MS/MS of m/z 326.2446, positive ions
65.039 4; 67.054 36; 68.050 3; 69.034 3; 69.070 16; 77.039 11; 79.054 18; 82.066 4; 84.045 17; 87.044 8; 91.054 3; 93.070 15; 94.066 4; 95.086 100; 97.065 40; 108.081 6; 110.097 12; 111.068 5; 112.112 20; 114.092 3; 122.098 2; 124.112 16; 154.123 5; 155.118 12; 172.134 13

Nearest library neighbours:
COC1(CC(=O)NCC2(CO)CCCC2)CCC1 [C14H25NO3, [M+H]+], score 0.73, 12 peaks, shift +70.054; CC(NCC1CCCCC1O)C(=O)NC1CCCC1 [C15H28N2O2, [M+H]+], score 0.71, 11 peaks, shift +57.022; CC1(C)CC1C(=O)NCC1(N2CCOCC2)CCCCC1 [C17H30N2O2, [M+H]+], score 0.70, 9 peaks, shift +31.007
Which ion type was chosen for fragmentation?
[M+H]+
Mass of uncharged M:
325.2365
So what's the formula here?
C17H31N3O3
Fragment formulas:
124.112 C8H14N+, 112.112 C7H14N+, 97.065 C6H9O+, 95.086 C7H11+, 84.045 C4H6NO+, 79.054 C6H7+, 69.070 C5H9+, 67.054 C5H7+
Annotation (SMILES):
CC1CN(C(=O)NC2CCCCC2CN)CC2(CCOCC2)O1
Instrument:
Bruker timsTOF Pro 2
CE:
60 eV
CCS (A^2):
186.3
